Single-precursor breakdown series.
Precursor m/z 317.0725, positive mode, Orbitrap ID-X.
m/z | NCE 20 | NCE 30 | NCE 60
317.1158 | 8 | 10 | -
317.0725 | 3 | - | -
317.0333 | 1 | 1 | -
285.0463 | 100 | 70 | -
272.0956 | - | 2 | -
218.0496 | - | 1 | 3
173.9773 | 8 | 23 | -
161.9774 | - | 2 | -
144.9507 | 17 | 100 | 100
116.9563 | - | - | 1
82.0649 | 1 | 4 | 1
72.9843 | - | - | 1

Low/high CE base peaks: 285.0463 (C12H14ClN2O2S+) / 144.9507 (C5H2ClOS+).
- Ion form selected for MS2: [M+H]+
- Exercise: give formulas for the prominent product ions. 285.0463 C12H14ClN2O2S+, 173.9773 C6H5ClNOS+, 144.9507 C5H2ClOS+
- Neutral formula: C13H17ClN2O3S
- Any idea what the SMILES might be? C(=O)(NCC1CCN(C(=O)OC)CC1)c1ccc(Cl)s1
